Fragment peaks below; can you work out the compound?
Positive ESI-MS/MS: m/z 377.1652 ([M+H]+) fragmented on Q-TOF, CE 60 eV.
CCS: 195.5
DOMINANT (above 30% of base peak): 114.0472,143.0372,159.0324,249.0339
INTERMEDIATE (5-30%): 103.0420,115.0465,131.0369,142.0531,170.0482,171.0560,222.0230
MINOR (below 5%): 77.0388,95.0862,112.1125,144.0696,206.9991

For [M+H]+ the neutral molecule weighs 377.1652 - 1.0073 = 376.1579.
Neutral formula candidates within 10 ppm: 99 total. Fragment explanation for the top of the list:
C18H22ClFN6 +0.2 ppm, 98%
C16H18F2N8O +2.0 ppm, 99%
C18H24N4O3S +2.7 ppm, 100%
Coverage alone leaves C18H24N4O3S and C16H18F2N8O tied. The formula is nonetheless C18H24N4O3S (+2.7 ppm, RDBE 9).
Going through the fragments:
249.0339 C11H9N2O3S+, loss of C7H16N2
171.0560 C10H7N2O+, loss of C8H18N2O2S
170.0482 C10H6N2O+, loss of C8H19N2O2S
131.0369 C6H3N4+, loss of C12H22O3S
95.0862 C7H11+, loss of C11H14N4O3S
Bond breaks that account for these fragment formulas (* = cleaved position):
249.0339 *C(=O)c1cnn(-c2ccccc2S(C)(=O)=O)c1
171.0560 *C(=O)c1cnn(-c2ccccc2*)c1
170.0482 *C(=O)c1cnn(-c2ccccc2*)c1
Structure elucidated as CC1CCCN(C(=O)c2cnn(-c3ccccc3S(C)(=O)=O)c2)C1CN; its formula is C18H24N4O3S.
